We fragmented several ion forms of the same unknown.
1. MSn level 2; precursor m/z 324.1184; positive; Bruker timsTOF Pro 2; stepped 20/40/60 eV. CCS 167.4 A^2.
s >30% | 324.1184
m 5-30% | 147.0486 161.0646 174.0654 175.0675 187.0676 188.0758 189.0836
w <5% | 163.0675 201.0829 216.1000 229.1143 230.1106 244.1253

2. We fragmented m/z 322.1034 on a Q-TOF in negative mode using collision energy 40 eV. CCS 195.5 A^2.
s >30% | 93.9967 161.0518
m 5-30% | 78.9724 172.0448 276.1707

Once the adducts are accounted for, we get 323.1111 from 324.1184 as [M+H]+, 323.1107 from 322.1034 as [M-H]-.
Molecular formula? C15H18FN3O2S
Which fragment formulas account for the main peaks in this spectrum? from the [M-H]- precursor, 161.0518 C9H6FN2-, 93.9967 CH4NO2S-, 78.9724 HNO2S-
Please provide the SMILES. CS(=O)(=O)NC1CCCN(c2ccnc3cc(F)ccc23)C1
